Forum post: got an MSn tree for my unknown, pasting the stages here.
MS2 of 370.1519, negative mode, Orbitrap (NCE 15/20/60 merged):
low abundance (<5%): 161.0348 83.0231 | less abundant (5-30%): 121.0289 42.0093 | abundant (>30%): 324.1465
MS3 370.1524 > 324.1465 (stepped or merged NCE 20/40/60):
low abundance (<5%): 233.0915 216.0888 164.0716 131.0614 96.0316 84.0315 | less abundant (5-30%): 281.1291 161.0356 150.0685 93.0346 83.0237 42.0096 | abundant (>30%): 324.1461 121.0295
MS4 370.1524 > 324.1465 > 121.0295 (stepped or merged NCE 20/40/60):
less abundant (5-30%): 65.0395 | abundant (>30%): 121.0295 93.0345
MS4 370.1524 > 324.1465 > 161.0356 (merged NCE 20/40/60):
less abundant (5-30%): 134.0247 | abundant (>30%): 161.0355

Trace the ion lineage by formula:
C18H20N5O4- -(CH2O2)-> C17H18N5O2-
- What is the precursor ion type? [M+HCOO]-
- Neutral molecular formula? C17H19N5O2
- Canonical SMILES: c1cccc(COc2c(CNc3nn[nH]n3)cccc2OCC)c1
